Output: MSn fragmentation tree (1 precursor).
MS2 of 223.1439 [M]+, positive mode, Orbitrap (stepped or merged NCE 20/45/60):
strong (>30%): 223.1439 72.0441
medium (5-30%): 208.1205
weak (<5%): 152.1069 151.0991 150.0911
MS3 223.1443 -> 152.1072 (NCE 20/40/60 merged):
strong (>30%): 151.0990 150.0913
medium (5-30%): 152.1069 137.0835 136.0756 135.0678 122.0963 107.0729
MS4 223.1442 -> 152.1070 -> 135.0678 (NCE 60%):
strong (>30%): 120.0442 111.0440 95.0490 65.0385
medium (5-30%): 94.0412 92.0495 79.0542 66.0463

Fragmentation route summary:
C12H19N2O2+ -(C3H5NO)-> C9H14NO+ -(CH5)-> C8H9NO+
formula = C12H19N2O2+
class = Benzene and substituted derivatives / Phenoxy compounds
name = Neostigmine
smiles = CN(C)C(=O)Oc1cccc([N+](C)(C)C)c1
